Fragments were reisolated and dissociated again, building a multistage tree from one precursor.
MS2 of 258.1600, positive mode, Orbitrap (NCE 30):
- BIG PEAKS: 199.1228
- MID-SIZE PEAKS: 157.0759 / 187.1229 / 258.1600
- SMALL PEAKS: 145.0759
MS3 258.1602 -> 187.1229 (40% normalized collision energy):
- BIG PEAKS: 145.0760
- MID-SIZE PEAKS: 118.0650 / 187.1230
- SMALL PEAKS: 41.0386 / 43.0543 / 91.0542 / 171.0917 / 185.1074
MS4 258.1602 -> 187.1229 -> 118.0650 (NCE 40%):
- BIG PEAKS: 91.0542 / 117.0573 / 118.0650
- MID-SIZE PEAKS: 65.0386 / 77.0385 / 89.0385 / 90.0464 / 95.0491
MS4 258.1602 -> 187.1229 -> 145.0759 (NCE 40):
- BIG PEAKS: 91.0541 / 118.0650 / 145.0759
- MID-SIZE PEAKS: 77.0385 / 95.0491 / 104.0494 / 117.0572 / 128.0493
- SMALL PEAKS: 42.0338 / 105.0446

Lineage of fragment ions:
C15H20N3O+ -(C3H5NO)-> C12H15N2+ -(C3H6)-> C9H9N2+
- How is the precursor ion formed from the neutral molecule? [M+H]+
- What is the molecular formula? C15H19N3O
- Tentative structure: CC(=O)NCc1cn(-c2ccccc2)nc1C(C)C
